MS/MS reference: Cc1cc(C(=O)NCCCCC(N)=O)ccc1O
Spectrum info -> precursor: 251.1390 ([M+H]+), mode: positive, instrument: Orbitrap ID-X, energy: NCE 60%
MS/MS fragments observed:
m=135.055;h=22 m=135.044;h=100(C8H7O2+) m=125.059;h=17 m=107.049;h=10(C7H7O+) m=105.044;h=5 m=100.075;h=27(C5H10NO+) m=99.091;h=3(C5H11N2+) m=95.049;h=27(C6H7O+) m=79.054;h=49(C6H7+) m=77.038;h=4(C6H5+) m=57.070;h=8(C4H9+) m=56.049;h=3(C3H6N+) m=44.013;h=2(CH2NO+)
